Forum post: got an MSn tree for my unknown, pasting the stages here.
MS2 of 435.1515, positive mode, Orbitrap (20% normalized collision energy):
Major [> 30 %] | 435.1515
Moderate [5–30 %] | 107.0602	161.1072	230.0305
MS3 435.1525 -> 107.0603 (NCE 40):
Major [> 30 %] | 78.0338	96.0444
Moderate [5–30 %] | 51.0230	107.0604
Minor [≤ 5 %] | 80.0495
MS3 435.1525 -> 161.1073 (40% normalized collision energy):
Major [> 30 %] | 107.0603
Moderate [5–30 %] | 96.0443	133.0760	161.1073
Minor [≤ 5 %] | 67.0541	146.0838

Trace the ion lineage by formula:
C20H27N4O3S2+ -(C14H20N2O3S2)-> C6H7N2+
C20H27N4O3S2+ -(C10H14N2O3S2)-> C10H13N2+
1. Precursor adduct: [M+H]+
2. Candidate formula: C20H26N4O3S2
3. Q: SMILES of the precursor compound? O=C(NC1CCN(c2ccccn2)CC1)C1CCCCN1S(=O)(=O)c1cccs1
